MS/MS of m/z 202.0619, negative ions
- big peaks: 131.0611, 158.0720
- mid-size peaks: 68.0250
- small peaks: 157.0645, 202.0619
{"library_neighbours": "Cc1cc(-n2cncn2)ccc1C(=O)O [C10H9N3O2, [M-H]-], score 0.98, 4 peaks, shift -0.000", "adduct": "[M-H]-", "formula": "C10H9N3O2", "neutral_losses": "CO2 (carbon dioxide) to 158.0720", "smiles": "Cc1cc(C(=O)O)ccc1-n1cncn1", "instrument": "Orbitrap ID-X", "collision_energy": "30% (normalized)"}
